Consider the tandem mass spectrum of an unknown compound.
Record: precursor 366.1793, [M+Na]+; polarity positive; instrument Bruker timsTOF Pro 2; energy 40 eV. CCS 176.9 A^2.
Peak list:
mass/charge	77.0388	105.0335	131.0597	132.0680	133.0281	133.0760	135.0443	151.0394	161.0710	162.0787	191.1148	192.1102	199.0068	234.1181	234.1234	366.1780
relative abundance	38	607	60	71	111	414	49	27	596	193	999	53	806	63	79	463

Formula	C19H25N3O3
Smiles	C1CN(C(=O)NC2COc3ccc(C)cc32)CCC1N1CCCC1=O
